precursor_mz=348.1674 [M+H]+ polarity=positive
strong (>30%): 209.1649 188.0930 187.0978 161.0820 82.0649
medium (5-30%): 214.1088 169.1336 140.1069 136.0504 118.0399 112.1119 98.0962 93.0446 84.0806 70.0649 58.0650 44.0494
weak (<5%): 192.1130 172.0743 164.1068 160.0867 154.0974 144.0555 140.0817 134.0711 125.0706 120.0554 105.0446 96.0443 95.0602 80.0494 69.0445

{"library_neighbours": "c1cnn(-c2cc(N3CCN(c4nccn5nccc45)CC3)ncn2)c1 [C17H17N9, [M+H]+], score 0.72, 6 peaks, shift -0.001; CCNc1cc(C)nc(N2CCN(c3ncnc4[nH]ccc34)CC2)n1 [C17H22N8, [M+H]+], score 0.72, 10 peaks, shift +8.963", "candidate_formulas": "C17H17N9 (-1.6 ppm), C16H21N5O4 (+2.2 ppm), C14H23F2N5OS (+2.8 ppm), C15H26ClN3O4 (-3.1 ppm), C12H25F3N3O3P (+4.5 ppm); 24 CHNOPSFCl formulas within 5 ppm", "formula": "C17H17N9", "fragments": "188.0930 C9H10N5+, 187.0978 C10H11N4+, 161.0820 C8H9N4+", "instrument": "Orbitrap ID-X", "collision_energy": "60% (normalized)"}
